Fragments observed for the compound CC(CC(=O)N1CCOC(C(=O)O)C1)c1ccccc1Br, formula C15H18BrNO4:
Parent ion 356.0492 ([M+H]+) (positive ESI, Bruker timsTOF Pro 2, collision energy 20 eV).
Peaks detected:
86.0599 173 C4H8NO+
132.0659 999 C5H10NO3+
182.9810 796 C8H8Br+
197.9343 38
224.9874 48
356.0508 620 C15H19BrNO4+
CCS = 165.0
